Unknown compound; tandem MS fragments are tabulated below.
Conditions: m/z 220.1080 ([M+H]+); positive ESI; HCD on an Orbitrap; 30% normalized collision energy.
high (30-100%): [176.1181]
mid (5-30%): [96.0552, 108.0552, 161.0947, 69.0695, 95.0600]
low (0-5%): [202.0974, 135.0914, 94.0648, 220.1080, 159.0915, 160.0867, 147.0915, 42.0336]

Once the [M+H]+ adduct is accounted for, M = 220.1080 - 1.0073 = 219.1007 Da.
Entry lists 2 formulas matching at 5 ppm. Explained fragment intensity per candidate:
C11H13N3O2 -0.2 ppm, 100%
C6H14ClN7 +3.7 ppm, 19%
m/z 176.1181 is explained by C11H13N3O2 as C10H14N3+; no subformula of C6H14ClN7 matches it.
Formula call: C11H13N3O2 | -0.2 ppm | RDBE 7
Peak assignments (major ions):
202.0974 C11H12N3O+, loss of water (H2O)
176.1181 C10H14N3+, loss of carbon dioxide (CO2)
161.0947 C9H11N3+, loss of C2H3O2
For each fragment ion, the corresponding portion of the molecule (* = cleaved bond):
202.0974 *C(=O)c1cc(C)n(-c2cnn(C)c2)c1C
176.1181 *c1cc(C)n(-c2cnn(C)c2)c1C
Record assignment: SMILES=Cc1cc(C(=O)O)c(C)n1-c1cnn(C)c1; formula=C11H13N3O2
